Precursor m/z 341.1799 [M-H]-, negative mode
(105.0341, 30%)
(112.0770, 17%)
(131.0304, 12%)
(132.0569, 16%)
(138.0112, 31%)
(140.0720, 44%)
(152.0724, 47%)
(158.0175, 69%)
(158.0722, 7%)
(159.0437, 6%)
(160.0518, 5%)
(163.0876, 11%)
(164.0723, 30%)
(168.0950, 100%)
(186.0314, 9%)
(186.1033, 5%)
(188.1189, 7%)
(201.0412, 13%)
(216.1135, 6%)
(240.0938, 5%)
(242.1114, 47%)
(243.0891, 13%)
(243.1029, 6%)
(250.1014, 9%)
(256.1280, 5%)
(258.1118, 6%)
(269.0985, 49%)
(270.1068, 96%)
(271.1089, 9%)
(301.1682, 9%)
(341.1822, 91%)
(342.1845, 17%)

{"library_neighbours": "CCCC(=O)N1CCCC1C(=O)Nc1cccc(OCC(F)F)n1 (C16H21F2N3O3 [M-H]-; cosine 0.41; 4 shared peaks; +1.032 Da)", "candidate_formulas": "C18H28ClFN2O (-0.7 ppm), C16H24F2N4O2 (+1.3 ppm), C20H32Cl2 (-2.7 ppm), C13H28F2N4O2S (-8.6 ppm), C14H32ClN2O3P (+9.6 ppm); 41 CHNOPSFCl formulas within 10 ppm", "formula": "C16H24F2N4O2", "precursor_ion": "C16H23F2N4O2-", "fragments": "270.1068 C12H14F2N3O2-; 269.0985 C12H13F2N3O2-; 158.0175 C5H2F2N3O-", "groups": "amide; lactam; pyrazole", "smiles": "CC(C)Cn1cc(NC(=O)C2CC(=O)N(C(C)C)C2)c(C(F)F)n1", "name": "N-[3-(difluoromethyl)-1-(2-methylpropyl)-1H-pyrazol-4-yl]-5-oxo-1-(propan-2-yl)pyrrolidine-3-carboxamide", "instrument": "Bruker timsTOF Pro 2", "collision_energy": "40 eV", "ccs": "191.1"}
